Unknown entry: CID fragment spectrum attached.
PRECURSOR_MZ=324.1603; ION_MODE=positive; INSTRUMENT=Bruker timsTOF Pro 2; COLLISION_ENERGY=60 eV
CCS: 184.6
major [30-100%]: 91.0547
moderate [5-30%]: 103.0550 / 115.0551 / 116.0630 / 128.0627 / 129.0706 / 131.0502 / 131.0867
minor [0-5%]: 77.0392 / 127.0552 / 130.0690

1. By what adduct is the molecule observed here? [M+H]+
2. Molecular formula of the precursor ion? C20H22NO3+
3. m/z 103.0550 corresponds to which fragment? C8H7+
4. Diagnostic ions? 91.0547 = benzyl/tropylium; 77.0392 = phenyl
5. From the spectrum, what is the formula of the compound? C20H21NO3
6. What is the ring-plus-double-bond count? 11
7. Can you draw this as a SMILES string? O=C(CCc1ccccc1C(=O)O)NC1CC(c2ccccc2)C1
